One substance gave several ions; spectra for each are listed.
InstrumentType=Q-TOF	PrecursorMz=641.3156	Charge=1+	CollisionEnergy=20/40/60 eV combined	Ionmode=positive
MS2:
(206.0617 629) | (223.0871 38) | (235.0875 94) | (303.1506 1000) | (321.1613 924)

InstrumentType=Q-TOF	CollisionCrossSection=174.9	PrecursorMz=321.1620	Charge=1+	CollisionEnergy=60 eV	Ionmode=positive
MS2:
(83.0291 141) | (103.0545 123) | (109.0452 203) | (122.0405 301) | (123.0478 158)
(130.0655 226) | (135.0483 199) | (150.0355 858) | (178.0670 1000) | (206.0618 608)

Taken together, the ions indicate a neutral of 320.1542 from 641.3156 as [2M+H]+; 320.1547 from 321.1620 as [M+H]+.
1. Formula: C17H21FN2O3
2. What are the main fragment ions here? from the [2M+H]+ precursor, 321.1613 C17H22FN2O3+; 303.1506 C17H20FN2O2+; 235.0875 C12H12FN2O2+; 223.0871 C14H11N2O+; 206.0617 C11H9FNO2+
3. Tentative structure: CC1(O)CCN(C(=O)c2cc(N3CCCC3=O)ccc2F)CC1
